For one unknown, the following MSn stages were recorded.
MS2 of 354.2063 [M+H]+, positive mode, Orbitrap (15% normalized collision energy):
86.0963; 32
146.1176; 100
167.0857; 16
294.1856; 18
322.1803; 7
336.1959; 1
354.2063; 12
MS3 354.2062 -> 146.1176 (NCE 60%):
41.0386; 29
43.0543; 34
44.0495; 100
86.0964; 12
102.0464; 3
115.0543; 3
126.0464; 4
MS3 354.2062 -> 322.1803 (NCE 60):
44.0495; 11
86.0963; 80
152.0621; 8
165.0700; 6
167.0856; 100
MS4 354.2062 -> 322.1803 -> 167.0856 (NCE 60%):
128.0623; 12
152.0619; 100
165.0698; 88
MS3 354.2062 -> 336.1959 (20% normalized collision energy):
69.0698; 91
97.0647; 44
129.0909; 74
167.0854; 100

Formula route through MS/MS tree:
C22H28NO3+ -(C15H12O)-> C7H16NO2+
C22H28NO3+ -(CH4O)-> C21H24NO2+ -(C8H13NO2)-> C13H11+
C22H28NO3+ -(H2O)-> C22H26NO2+
- Elemental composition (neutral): C22H27NO3
- What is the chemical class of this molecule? Amino acids, peptides, and analogues
- Report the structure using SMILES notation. COC(=O)C(CC(C)C)NC(=O)CC(c1ccccc1)c1ccccc1
